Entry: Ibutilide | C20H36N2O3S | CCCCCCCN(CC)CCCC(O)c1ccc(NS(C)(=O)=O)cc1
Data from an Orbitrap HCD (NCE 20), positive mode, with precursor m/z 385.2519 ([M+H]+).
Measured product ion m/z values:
intense	367.2427, 385.2535
moderate	144.0809, 224.0746
faint	156.1748
